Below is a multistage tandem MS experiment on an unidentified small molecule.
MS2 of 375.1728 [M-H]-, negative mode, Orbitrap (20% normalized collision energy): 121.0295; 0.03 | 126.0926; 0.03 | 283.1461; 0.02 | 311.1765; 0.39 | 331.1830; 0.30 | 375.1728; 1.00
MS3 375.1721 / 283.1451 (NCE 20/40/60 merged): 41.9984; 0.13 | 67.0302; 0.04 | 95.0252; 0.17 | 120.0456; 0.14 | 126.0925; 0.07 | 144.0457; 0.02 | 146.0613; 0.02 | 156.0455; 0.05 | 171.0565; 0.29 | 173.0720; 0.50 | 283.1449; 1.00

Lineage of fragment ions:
C20H24FN2O4-, minus C3H5FO2 gives C17H19N2O2-
Which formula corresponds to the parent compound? C20H25FN2O4. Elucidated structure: O=C(O)c1ccc(C(=O)N2CCC(NC(=O)C3CCCCC3)CC2)c(F)c1.
